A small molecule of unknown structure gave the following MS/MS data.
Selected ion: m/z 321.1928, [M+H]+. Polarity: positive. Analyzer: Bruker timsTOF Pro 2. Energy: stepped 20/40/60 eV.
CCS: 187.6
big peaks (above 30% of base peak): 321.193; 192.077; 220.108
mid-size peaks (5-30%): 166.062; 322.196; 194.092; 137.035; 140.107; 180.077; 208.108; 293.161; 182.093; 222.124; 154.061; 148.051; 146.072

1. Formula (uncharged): C16H24N4O3
2. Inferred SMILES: CCOC(=O)c1cnc(N2CC(NC3CCOCC3)C2)nc1C
3. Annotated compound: ethyl 4-methyl-2-{3-[(oxan-4-yl)amino]azetidin-1-yl}pyrimidine-5-carboxylate
